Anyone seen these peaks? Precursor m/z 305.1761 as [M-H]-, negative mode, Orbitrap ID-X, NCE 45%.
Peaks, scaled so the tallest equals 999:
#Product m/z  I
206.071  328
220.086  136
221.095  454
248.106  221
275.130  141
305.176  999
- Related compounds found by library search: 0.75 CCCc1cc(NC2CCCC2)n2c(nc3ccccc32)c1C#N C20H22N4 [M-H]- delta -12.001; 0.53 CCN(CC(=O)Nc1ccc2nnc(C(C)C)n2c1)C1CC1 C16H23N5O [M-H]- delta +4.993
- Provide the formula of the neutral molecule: C19H22N4
- Which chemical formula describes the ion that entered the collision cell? C19H21N4-
- Precursor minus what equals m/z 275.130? C2H6
- What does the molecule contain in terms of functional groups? nitrile, benzene ring, pyridine, imidazole
- Give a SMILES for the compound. CCCc1cc(NC(C)CC)n2c(nc3ccccc32)c1C#N
